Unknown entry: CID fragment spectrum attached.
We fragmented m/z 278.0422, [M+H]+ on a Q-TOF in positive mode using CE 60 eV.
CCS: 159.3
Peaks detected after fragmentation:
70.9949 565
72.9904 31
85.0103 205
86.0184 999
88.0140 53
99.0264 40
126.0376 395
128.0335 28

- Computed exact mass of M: 277.0344
- Assign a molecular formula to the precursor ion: C12H12N3OS2+
- Assign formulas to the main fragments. 126.0376 C6H8NS+
- Interpret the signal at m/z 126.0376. C6H8NS+
- The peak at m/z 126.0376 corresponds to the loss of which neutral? C6H4N2OS
- Molecular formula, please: C12H11N3OS2
- In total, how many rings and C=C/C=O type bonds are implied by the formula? 9
- Moieties: thiophene; thiazole; pyrimidine
- Structure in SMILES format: Cc1nc(Cn2cnc3sccc3c2=O)sc1C
